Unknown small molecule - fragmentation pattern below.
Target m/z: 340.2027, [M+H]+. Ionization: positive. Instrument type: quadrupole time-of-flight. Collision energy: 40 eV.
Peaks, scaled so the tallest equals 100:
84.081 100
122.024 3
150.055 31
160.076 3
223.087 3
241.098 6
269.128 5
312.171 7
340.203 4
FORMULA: C20H25N3O2
SMILES: O=C(Nc1cccc(CCN2CCCC2)c1)c1coc(C2CCC2)n1
